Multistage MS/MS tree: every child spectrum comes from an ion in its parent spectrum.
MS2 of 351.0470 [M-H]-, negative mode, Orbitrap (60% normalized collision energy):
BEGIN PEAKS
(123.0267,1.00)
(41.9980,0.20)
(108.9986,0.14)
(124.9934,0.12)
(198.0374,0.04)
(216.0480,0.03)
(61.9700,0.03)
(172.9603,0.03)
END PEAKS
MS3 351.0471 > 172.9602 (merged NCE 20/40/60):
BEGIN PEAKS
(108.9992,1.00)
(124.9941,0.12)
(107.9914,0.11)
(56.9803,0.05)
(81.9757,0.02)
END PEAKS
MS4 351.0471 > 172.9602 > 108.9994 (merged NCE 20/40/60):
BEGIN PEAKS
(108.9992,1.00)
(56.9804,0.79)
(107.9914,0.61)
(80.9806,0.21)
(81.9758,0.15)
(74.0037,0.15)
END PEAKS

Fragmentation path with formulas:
C15H15N2O4S2- -(C10H12NO2)-> C5H3NO2S2- -(O2S)-> C5H3NS-
1. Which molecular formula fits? C15H16N2O4S2
2. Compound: ethyl {4-[(3-methylphenyl)sulfanyl]-3-pyridinyl}sulfonylcarbamate
3. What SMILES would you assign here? CCOC(=O)NS(=O)(=O)c1cnccc1Sc1cccc(C)c1
